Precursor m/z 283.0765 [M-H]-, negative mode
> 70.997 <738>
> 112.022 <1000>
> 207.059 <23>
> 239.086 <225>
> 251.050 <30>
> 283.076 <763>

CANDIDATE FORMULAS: C12H16N2O4S (+2.5 ppm), C17H13FO3 (-3.9 ppm), C12H17ClN4S (-8.7 ppm); 41 CHNOPSFCl formulas within 10 ppm
FORMULA: C12H16N2O4S
PRECURSOR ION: C12H15N2O4S-
NAME: 1-(2,4-dimethyl-1,3-thiazole-5-carbonyl)-3-methoxypyrrolidine-3-carboxylic acid
SMILES: COC1(C(=O)O)CCN(C(=O)c2sc(C)nc2C)C1
INSTRUMENT: Bruker timsTOF Pro 2
COLLISION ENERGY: 20/40/60 eV combined
CCS: 169.6
